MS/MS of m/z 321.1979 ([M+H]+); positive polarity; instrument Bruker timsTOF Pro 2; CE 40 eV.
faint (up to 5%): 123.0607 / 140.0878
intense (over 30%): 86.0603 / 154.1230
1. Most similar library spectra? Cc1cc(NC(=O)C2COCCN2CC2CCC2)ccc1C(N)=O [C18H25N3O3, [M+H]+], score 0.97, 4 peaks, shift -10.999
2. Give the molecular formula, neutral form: C18H25FN2O2
3. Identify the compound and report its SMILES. O=C(NCCc1cccc(F)c1)C1COCCN1C1CCCC1
